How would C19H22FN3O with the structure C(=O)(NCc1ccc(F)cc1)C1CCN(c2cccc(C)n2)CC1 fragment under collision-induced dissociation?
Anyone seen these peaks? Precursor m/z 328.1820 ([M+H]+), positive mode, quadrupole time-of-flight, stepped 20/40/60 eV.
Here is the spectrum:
strong (>30%): 121.077 203.119 328.183
medium (5-30%): 92.050 109.045 147.093 173.108 175.124
weak (<5%): 83.030 159.093 185.108
